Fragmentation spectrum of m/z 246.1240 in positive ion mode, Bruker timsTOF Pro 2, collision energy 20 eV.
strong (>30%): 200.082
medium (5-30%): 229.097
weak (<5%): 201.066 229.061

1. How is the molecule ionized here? [M+H]+
2. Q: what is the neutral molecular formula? C13H15N3O2
3. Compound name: ethyl 1-[3-(aminomethyl)phenyl]-1H-pyrazole-3-carboxylate
4. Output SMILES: CCOC(=O)c1ccn(-c2cccc(CN)c2)n1
